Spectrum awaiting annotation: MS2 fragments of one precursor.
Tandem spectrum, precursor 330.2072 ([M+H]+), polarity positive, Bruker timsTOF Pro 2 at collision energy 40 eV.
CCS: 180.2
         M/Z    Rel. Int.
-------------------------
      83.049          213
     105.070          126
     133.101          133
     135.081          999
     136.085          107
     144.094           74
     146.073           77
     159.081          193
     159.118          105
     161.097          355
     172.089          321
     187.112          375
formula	C20H27NO3
smiles	Cc1ccc(CNC(=O)CC2C=CCC2)c(OCC2CCOC2)c1
